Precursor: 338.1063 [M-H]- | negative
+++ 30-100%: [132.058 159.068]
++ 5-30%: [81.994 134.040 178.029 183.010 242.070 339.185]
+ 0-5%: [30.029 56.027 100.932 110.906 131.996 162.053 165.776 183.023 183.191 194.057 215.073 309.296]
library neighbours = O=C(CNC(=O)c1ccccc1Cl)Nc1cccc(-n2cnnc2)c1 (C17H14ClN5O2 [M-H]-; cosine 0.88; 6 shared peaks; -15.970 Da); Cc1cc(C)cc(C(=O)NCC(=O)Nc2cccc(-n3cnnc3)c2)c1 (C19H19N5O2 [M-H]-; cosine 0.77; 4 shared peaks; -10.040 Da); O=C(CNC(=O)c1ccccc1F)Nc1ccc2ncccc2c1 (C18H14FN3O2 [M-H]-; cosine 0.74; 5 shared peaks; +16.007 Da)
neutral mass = 339.1132
formula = C17H14FN5O2
smiles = c1ccc(C(=O)NCC(=O)Nc2cccc(-n3cnnc3)c2)c(F)c1
instrument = Bruker timsTOF Pro 2
collision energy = 40 eV
ccs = 191.1
